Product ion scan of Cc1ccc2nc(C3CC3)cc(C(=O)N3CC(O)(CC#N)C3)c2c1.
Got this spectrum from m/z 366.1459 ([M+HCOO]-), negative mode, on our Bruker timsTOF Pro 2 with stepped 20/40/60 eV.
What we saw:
320.140,100 "C19H18N3O2-"
279.113,45 "C17H15N2O2-"
182.097,26 "C13H12N-"
251.118,13 "C16H15N2O-"
196.113,9
292.145,6 "C18H18N3O-"
224.107,3 "C15H14NO-"
CCS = 192.3
